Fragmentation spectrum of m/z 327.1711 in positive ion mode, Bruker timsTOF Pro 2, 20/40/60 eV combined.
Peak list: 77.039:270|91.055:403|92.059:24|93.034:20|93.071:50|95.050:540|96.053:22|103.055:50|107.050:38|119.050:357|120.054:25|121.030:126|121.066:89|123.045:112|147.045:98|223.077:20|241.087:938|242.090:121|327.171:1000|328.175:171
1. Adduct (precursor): [M+H]+
2. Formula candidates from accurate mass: C12H28ClN4O2P (-0.1 ppm), C19H22N2O3 (+2.4 ppm), C9H23FN8O2S (-3.2 ppm), C14H23ClN6O (+5.0 ppm); 40 CHNOPSFCl formulas within 10 ppm
3. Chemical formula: C19H22N2O3
4. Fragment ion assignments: 241.087 C15H13O3+; 95.050 C6H7O+; 91.055 C7H7+
5. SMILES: NC1CCN(C(=O)c2ccccc2OCCOc2ccccc2)C1
